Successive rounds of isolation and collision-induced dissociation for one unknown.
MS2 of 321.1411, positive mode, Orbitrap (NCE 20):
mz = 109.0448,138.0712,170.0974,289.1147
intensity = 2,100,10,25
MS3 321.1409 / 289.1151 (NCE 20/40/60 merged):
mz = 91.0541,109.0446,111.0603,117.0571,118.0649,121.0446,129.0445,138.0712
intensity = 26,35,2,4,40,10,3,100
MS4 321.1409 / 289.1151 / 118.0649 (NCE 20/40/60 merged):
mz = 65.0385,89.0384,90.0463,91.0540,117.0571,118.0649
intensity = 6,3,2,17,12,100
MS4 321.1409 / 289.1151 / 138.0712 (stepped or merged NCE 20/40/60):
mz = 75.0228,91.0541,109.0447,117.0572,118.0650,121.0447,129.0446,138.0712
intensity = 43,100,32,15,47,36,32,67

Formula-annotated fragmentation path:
C17H19F2N2O2+, minus CH4O gives C16H15F2N2O+, minus C8H7F2NO gives C8H8N+
C17H19F2N2O2+, minus CH4O gives C16H15F2N2O+, minus C8H6FNO gives C8H9FN+
Question: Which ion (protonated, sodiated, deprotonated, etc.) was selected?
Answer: [M+H]+
Question: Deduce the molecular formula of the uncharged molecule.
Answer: C17H18F2N2O2
Question: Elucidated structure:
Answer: COC(CNC(=O)NCc1ccc(F)cc1)c1cccc(F)c1
